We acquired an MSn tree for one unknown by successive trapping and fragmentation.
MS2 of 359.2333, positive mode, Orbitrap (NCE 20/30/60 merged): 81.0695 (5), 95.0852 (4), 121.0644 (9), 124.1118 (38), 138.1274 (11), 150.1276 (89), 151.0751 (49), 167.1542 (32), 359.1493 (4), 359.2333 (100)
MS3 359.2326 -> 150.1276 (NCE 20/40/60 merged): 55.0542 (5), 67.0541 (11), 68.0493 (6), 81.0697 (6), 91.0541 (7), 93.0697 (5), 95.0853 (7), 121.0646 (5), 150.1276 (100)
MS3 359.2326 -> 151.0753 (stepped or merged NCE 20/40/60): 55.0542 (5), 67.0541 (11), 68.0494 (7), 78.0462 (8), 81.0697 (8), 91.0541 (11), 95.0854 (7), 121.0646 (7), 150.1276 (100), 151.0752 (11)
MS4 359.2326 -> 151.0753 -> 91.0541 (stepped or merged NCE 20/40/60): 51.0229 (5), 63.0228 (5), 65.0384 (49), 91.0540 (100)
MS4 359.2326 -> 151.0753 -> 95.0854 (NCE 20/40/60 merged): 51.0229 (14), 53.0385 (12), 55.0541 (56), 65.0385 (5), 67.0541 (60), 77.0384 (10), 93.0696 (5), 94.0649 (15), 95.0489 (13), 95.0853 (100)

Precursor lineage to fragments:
C21H31N2O3+ -(C11H15NO3)-> C10H16N+
C21H31N2O3+ -(C12H20N2O)-> C9H11O2+ -(C2H4O2)-> C7H7+
C21H31N2O3+ -(C12H20N2O)-> C9H11O2+ -(C2O2)-> C7H11+
Adduct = [M+H]+
Formula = C21H30N2O3
Smiles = COc1ccc(CCC(=O)N2CC(N3CC4CCCC4C3)C2)c(OC)c1
